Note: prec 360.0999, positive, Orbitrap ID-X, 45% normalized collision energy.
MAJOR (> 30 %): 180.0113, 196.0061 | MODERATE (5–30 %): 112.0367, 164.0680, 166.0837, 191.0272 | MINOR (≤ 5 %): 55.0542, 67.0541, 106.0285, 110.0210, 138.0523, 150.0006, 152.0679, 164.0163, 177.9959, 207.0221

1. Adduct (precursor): [M+H]+
2. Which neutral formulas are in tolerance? C15H16F3N3O2S (+3.0 ppm), C11H16F3N3O7 (-3.9 ppm), C13H18F4NO4P (+4.6 ppm); 52 CHNOPSFCl formulas within 5 ppm
3. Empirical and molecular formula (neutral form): C15H16F3N3O2S
4. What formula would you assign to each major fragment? 191.0272 C9H7N2OS+; 180.0113 C8H6NO2S+; 166.0837 C7H11F3N+; 164.0680 C7H9F3N+; 164.0163 C8H6NOS+; 138.0523 C5H7F3N+; 112.0367 C3H5F3N+; 67.0541 C5H7+
5. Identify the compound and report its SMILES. O=C(NCC1CCN(CC(F)(F)F)C1)c1csc(-c2ccoc2)n1
